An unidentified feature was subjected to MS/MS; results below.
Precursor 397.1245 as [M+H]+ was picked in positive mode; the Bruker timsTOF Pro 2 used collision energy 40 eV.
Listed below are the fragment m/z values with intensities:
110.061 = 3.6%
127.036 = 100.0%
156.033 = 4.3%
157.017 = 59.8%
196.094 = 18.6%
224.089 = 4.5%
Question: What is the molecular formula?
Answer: C18H19ClF2N4O2
Question: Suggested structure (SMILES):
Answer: Clc1c(C(=O)NC2CCCN(Cc3ccc(F)cc3F)C2=O)nn(C)c1C
